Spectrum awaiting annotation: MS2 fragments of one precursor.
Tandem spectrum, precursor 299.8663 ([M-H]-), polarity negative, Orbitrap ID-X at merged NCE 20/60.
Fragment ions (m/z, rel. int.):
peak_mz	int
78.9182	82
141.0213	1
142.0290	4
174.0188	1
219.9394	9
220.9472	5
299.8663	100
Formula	C9H5Br2NO
Smiles	O=Cc1c[nH]c2cc(Br)c(Br)cc12
Name	5,6-Dibromo-1H-indole-3-carbaldehyde
